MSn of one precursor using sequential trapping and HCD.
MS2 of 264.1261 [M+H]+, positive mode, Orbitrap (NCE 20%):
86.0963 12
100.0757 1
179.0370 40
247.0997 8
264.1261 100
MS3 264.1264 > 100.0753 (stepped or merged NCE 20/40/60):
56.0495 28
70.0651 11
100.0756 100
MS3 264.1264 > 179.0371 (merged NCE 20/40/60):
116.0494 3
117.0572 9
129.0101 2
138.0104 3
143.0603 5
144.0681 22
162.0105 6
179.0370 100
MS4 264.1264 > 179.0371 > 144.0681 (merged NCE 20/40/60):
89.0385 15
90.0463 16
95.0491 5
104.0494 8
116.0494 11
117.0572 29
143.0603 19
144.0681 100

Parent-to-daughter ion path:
C14H19ClN3+ -(C5H11N)-> C9H8ClN2+ -(Cl)-> C9H8N2+
1. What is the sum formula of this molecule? C14H18ClN3
2. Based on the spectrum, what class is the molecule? Aminoquinolines and derivatives
3. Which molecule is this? Didesethyl Chloroquine
4. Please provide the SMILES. CC(CCCN)Nc1ccnc2cc(Cl)ccc12
